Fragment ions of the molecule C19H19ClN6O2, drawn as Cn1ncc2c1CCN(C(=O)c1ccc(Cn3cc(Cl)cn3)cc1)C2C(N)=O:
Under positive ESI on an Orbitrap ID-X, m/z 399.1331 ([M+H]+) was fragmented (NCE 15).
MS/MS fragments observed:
• 354.1111 → 999
• 219.0321 → 72
• 382.1063 → 57
